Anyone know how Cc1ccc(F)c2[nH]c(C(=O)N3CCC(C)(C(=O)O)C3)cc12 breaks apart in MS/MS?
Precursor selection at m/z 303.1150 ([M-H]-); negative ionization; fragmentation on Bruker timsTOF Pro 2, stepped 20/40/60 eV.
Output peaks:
128.051	72
147.050	103
148.057	999
191.062	116
259.126	803
273.105	25
303.116	665
CCS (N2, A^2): 171.6
